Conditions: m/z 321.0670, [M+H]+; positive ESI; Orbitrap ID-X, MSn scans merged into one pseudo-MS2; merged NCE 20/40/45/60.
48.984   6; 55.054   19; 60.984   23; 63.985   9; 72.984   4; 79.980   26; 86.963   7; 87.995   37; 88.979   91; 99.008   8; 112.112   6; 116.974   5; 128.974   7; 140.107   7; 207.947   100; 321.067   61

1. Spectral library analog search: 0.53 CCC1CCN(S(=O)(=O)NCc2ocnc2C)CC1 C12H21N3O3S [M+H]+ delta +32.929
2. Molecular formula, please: C12H17ClN2O4S
3. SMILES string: CCC1CCCN(C(=O)c2cc(S(N)(=O)=O)oc2Cl)C1
